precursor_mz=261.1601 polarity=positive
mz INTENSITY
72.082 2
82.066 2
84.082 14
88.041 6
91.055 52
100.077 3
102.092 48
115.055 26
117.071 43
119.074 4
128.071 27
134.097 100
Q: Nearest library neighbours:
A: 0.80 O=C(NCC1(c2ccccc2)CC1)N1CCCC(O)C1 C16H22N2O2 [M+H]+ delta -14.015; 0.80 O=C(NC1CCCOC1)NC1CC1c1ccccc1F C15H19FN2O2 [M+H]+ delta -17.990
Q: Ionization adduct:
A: [M+H]+
Q: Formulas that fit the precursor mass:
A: C8H20N8S (-1.3 ppm), C15H20N2O2 (+1.3 ppm), C12H21FN2O3 (-3.1 ppm), C10H21ClN6 (+4.6 ppm), C10H20F4N2O (+6.3 ppm); 8 CHNOPSFCl formulas within 10 ppm
Q: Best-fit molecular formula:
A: C15H20N2O2
Q: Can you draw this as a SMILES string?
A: O=C(NC1CC1c1ccccc1)N(CCO)C1CC1
Q: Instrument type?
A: Bruker timsTOF Pro 2
Q: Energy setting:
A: stepped 20/40/60 eV
